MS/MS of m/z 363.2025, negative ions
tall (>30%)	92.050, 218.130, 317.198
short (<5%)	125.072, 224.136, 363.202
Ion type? [M+HCOO]-. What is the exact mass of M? 318.2056. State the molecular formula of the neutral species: C17H26N4O2. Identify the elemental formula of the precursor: C18H27N4O4-. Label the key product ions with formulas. 317.198 C17H25N4O2-, 218.130 C12H16N3O-, 92.050 C6H6N-. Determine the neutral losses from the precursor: CH2O2 (formic acid from the adduct) to 317.198. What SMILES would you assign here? CC(C)(C)NC(=O)N1CCC(NC(=O)Cc2cccnc2)CC1. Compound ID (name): N-tert-butyl-4-[2-(pyridin-3-yl)acetamido]piperidine-1-carboxamide. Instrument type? Bruker timsTOF Pro 2. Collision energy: stepped 20/40/60 eV. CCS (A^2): 189.9.
